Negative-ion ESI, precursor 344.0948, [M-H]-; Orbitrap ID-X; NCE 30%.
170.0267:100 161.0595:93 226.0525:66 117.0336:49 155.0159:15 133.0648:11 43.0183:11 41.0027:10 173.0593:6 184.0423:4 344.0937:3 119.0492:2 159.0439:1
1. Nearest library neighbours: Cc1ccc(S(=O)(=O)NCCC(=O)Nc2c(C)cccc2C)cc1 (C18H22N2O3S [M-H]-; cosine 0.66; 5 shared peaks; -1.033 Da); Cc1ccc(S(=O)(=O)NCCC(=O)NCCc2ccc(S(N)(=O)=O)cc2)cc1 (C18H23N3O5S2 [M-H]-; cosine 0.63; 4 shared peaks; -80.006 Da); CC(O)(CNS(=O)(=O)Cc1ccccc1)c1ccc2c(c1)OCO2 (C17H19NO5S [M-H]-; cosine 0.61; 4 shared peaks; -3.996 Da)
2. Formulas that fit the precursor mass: C12H22Cl2FN3O3 (-0.4 ppm), C12H20N5O3PS (-1.1 ppm), C21H16ClN3 (-3.5 ppm), C18H19NO4S (-4.1 ppm); 38 CHNOPSFCl formulas within 5 ppm
3. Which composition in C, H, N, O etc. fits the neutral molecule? C18H19NO4S
4. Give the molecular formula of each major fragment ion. 170.0267 C7H8NO2S-; 161.0595 C10H9O2-; 117.0336 C8H5O-
5. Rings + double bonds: 10
6. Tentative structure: Cc1cccc(S(=O)(=O)NCCC(O)c2cc3ccccc3o2)c1
